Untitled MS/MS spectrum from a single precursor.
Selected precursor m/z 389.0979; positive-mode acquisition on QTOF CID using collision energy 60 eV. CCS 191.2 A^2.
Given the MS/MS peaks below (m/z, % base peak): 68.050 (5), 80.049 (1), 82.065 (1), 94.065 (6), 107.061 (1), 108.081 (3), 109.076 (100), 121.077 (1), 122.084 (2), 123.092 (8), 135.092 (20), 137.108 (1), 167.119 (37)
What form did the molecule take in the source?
[M+H]+
Exact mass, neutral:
388.0899
Loss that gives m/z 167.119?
C9H7BrN2
Formula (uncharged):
C18H21BrN4O
Degrees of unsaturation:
10
What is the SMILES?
C(COC)n1nc(C)c(CNc2ccnc3cc(Br)ccc23)c1C
Name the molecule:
7-bromo-N-{[1-(2-methoxyethyl)-3,5-dimethyl-1H-pyrazol-4-yl]methyl}quinolin-4-amine
